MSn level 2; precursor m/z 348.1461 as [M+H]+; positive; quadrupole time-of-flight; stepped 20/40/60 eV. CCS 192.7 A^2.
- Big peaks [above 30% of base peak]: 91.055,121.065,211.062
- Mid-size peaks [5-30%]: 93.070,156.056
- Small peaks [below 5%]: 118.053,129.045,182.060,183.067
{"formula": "C19H17N5O2", "smiles": "COc1ccccc1CNC(=O)c1ccc(-n2ncc(C#N)c2N)cc1"}
